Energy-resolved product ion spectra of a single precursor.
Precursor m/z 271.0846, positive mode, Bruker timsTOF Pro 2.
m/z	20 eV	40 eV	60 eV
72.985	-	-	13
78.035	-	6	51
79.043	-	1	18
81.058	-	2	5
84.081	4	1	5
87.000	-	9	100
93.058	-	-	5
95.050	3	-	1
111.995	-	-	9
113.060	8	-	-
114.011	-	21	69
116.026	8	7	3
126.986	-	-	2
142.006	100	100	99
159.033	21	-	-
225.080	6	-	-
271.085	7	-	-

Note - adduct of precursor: [M+H]+. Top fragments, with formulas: 159.033 C6H8ClN2O+; 142.006 C6H5ClNO+; 114.011 C5H5ClN+; 79.043 C5H5N+; 78.035 C5H4N+. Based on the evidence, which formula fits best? C12H15ClN2O3. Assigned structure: Cn1cc(Cl)cc1C(=O)NC(C)(C(=O)O)C1CC1.
